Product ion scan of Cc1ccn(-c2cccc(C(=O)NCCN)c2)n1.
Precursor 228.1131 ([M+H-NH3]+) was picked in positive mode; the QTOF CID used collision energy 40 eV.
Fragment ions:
mass         Intensity
-------------------------
89.039       0.07
90.034       0.06
103.054      0.07
116.050      0.70
117.045      0.10
130.065      0.32
142.052      0.09
155.060      0.09
156.068      0.16
157.077      1.00
185.072      0.21
Collision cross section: 153.9
